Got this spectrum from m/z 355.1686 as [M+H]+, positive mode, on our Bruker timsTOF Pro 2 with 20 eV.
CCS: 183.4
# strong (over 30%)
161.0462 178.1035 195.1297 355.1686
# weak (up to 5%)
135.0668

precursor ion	C18H20FN6O+
formula	C18H19FN6O
rdbe	12
smiles	O=C(Nc1nc2ccccn2n1)NC1CCCN(c2ccccc2F)C1
name	1-[1-(2-fluorophenyl)piperidin-3-yl]-3-{[1,2,4]triazolo[1,5-a]pyridin-2-yl}urea
